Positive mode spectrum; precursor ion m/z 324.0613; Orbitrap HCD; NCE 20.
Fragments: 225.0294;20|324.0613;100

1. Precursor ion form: [M+H]+
2. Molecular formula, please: C14H11F2N3O2S
3. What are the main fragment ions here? 225.0294 C10H7F2N2S+
4. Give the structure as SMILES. C(c1csc(Nc2c(F)cccc2F)n1)N1C(=O)CCC1=O
